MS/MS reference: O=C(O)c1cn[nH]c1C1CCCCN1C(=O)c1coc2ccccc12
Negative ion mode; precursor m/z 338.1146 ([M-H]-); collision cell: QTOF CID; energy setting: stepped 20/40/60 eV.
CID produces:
117.035 64
133.029 7
133.077 10
160.040 13
176.083 9
276.114 4
294.124 51
338.115 100
Collision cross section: 177.9
